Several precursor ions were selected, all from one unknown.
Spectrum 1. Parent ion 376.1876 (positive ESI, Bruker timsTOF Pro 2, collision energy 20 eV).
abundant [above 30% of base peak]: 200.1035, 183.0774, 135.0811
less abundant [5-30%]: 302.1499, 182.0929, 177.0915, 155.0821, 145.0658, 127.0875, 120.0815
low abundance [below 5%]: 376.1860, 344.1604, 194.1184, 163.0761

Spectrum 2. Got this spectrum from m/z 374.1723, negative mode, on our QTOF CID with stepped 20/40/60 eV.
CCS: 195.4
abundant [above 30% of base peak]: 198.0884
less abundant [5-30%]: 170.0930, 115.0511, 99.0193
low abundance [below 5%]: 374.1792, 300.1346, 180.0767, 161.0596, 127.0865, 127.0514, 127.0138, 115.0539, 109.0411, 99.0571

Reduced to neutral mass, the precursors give 375.1803 from 376.1876 as [M+H]+; 375.1796 from 374.1723 as [M-H]-.
What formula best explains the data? C19H25N3O5. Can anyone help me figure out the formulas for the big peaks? from the [M+H]+ precursor, 200.1035 C8H14N3O3+; 183.0774 C8H11N2O3+; 182.0929 C8H12N3O2+; 177.0915 C11H13O2+; 135.0811 C9H11O+. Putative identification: methyl 3-[2-(4-ethyl-2,3-dioxopiperazin-1-yl)acetamido]-3-(4-methylphenyl)propanoate. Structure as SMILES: CCN1CCN(CC(=O)NC(CC(=O)OC)c2ccc(C)cc2)C(=O)C1=O.
